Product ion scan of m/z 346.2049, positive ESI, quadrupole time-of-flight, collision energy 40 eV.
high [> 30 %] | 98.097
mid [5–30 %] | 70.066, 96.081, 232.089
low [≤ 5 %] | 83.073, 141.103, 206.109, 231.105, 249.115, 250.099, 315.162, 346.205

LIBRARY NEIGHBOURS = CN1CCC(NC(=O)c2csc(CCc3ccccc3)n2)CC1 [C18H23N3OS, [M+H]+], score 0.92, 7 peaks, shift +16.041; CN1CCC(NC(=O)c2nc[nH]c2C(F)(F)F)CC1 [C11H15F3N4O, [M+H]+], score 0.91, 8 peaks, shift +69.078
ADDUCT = [M+H]+
FORMULA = C18H24FN5O
FRAGMENTS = 232.089 C12H11FN3O+; 98.097 C6H12N+; 96.081 C6H10N+
RDBE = 9
SMILES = CCCc1nc(C(=O)NC2CCN(C)CC2)nn1-c1ccccc1F
NAME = 1-(2-fluorophenyl)-N-(1-methylpiperidin-4-yl)-5-propyl-1H-1,2,4-triazole-3-carboxamide
